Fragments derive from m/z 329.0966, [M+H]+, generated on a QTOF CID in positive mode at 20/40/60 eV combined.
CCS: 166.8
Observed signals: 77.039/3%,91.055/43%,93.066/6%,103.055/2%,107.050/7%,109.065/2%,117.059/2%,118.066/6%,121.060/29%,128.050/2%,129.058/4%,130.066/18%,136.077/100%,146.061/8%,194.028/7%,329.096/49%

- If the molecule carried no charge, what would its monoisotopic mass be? 328.0882
- What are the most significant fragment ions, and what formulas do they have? 194.028 C9H8NO2S+, 136.077 C8H10NO+, 130.066 C9H8N+, 129.058 C9H7N+, 118.066 C8H8N+, 107.050 C7H7O+, 91.055 C7H7+, 77.039 C6H5+
- Anything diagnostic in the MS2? 91.055 = benzyl/tropylium, 77.039 = phenyl
- Neutral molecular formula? C17H16N2O3S
- IHD? 11
- Which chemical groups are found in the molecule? methoxy, sulfonamide, benzene ring, pyridine
- Structure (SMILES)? COc1ccccc1CNS(=O)(=O)c1cnc2ccccc2c1
